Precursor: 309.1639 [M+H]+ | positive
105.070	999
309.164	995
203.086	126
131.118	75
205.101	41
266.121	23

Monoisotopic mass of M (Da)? 308.1558. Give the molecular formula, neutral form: C16H24N2O2S. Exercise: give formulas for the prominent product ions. 131.118 C6H15N2O+, 105.070 C8H9+. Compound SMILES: Cc1ccc(CSCC(=O)N2CCN(CCO)CC2)cc1. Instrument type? Bruker timsTOF Pro 2. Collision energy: 20 eV. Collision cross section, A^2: 167.5.
